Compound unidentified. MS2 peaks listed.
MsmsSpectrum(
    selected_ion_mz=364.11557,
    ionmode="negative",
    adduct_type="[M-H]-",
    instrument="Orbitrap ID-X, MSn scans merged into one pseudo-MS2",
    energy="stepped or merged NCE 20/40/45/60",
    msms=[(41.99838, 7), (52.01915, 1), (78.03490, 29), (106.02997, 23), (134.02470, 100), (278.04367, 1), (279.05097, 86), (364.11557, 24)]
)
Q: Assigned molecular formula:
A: C19H18F3NO3
Q: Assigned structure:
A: O=C(Nc1ccc(OCC2CCCO2)cc1)c1cccc(C(F)(F)F)c1
